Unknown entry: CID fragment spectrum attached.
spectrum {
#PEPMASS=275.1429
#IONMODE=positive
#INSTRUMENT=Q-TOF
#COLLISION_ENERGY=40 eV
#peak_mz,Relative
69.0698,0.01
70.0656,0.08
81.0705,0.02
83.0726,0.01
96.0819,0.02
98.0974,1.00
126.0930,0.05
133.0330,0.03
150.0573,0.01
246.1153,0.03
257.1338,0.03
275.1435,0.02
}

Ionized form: [M+H]+. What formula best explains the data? C12H22N2O3S. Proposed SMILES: CC1(C(=O)NC2CCCS(=O)(=O)C2)CCCNC1.
